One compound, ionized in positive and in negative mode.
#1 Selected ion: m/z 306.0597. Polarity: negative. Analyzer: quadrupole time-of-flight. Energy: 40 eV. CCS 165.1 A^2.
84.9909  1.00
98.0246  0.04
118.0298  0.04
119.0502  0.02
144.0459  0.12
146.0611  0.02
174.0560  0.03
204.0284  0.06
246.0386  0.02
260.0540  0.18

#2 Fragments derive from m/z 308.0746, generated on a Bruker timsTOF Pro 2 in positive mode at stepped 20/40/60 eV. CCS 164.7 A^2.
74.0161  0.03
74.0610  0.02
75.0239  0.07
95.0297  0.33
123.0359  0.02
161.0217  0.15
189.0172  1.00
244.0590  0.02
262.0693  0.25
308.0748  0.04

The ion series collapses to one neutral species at 307.0670 from 306.0597 as [M-H]-; 307.0673 from 308.0746 as [M+H]+.
Elemental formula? C12H12F3NO5. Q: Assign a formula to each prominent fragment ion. from the [M+H]+ precursor, 262.0693 C11H11F3NO3+, 189.0172 C10H5O4+, 161.0217 C7H4F3O+. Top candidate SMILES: CC(O)(CNC(=O)c1cccc(OC(F)(F)F)c1)C(=O)O. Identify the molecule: 2-hydroxy-2-methyl-3-{[3-(trifluoromethoxy)phenyl]formamido}propanoic acid.
